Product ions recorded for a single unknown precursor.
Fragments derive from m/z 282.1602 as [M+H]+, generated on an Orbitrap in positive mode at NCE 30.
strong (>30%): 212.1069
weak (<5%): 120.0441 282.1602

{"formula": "C17H19N3O", "smiles": "Cc1ccc(N(CC2=NCCN2)c2cccc(O)c2)cc1", "name": "phentolamine"}
